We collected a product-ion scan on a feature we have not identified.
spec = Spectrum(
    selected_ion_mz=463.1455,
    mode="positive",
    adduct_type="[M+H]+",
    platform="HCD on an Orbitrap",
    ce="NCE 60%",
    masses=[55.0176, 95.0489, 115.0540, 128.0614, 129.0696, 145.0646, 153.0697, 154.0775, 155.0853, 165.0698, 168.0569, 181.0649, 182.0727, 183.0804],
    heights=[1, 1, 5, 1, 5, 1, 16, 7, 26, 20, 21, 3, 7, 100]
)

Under [M+H]+, neutral M equals 463.1455 - 1.0073 = 462.1382 Da.
Elemental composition C21H20F6N2O3 (+0.9 ppm, RDBE 10), picked from 163 formulas within 5 ppm.
Here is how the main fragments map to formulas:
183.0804 C13H11O+, loss of C8H10F6N2O2
182.0727 C13H10O+, loss of C8H11F6N2O2
168.0569 C12H8O+, loss of C9H13F6N2O2
165.0698 C13H9+, loss of C8H12F6N2O3
155.0853 C12H11+, loss of C9H10F6N2O3
154.0775 C12H10+, loss of C9H11F6N2O3
153.0697 C12H9+, loss of C9H12F6N2O3
Fragments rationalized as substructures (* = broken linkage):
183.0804 *Cc1cccc(Oc2ccccc2)c1
182.0727 *Cc1cccc(Oc2ccccc2)c1
168.0569 *c1cccc(Oc2ccccc2)c1
Pretty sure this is O=C(OC(C(F)(F)F)C(F)(F)F)N1CCN(Cc2cccc(Oc3ccccc3)c2)CC1 - formula checks out as C21H20F6N2O3.
